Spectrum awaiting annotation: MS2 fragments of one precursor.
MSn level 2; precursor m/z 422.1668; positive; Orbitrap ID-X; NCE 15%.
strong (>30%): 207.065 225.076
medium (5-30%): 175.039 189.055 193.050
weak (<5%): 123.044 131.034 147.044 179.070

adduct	[M+NH4]+
precursor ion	C17H28NO11+
formula	C17H24O11
np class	Terpenoids > Monoterpenoids
smiles	COC(=O)C1=COC(OC2OC(CO)C(O)C(O)C2O)C2C1C=CC2(O)CO
name	Gardenoside
